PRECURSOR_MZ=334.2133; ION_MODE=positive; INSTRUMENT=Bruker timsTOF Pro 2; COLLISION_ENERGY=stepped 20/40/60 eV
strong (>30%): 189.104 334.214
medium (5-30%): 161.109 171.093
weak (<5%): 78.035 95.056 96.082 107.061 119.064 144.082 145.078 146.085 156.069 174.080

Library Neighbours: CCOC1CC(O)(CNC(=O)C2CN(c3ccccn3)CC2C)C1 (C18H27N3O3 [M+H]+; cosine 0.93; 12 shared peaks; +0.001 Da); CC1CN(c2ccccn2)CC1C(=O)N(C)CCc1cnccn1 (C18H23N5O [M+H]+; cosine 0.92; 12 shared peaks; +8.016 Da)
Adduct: [M+H]+
Formula: C18H27N3O3
Groups: amide; alcohol; methoxy; pyridine; piperidine; pyrrolidine
Smiles: COCC1(O)CCN(C(=O)C2CN(c3ccccn3)CC2C)CC1
